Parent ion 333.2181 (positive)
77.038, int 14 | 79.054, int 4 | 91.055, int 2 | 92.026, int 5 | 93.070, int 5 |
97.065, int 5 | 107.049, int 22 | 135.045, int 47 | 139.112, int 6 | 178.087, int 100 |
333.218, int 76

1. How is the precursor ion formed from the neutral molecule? [M+H]+
2. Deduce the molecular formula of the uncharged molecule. C19H28N2O3
3. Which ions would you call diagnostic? 135.045 = methylenedioxybenzyl or methoxybenzoyl; 77.038 = phenyl
4. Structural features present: amide; methoxy; secondary amine; benzene ring
5. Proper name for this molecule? N-[2-({8,8-dimethyl-2-oxabicyclo[4.2.0]octan-7-yl}amino)ethyl]-3-methoxybenzamide
6. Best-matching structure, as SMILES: c1c(OC)cccc1C(=O)NCCNC1C2CCCOC2C1(C)C
7. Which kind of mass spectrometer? Bruker timsTOF Pro 2
8. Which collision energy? stepped 20/40/60 eV
9. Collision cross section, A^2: 185.3
